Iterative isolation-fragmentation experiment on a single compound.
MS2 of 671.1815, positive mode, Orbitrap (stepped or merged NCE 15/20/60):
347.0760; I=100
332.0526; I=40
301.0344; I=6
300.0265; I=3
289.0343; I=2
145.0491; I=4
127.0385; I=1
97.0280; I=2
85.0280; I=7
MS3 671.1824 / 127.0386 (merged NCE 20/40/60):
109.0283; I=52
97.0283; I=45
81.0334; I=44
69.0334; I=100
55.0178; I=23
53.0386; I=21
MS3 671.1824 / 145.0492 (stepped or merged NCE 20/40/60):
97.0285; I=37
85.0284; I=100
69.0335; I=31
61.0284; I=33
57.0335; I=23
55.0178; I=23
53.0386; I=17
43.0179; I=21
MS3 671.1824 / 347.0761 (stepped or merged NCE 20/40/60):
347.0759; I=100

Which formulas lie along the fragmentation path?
C29H35O18+, minus C23H28O15 gives C6H7O3+
C29H35O18+, minus C23H26O14 gives C6H9O4+
C29H35O18+, minus C12H20O10 gives C17H15O8+
{"adduct": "[M+H]+", "formula": "C29H34O18", "class": "Phenylpropanoids and polyketides / Flavonoids", "name": "Limocitrin 3-O-sophoroside", "smiles": "COc1cc(-c2oc3c(OC)c(O)cc(O)c3c(=O)c2OC2OC(CO)C(O)C(O)C2OC2OC(CO)C(O)C(O)C2O)ccc1O", "reported_from": "Paeonia tenuifolia"}
